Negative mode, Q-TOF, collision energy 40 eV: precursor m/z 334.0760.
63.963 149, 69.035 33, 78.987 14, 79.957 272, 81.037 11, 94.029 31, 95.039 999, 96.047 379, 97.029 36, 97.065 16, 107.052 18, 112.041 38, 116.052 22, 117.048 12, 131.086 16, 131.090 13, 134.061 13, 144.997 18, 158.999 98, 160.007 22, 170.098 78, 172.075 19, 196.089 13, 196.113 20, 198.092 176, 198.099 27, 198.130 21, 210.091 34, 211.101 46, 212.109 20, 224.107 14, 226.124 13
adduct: [M-H]-
formula: C16H17NO5S
precursor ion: C16H16NO5S-
fragments: 158.999 C5H5NO3S-, 97.029 C5H5O2-, 79.957 O3S-, 69.035 C4H5O-, 63.963 O2S-
smiles: Cc1ccccc1C1(NS(=O)(=O)c2cc(C)c(C(=O)O)o2)CC1
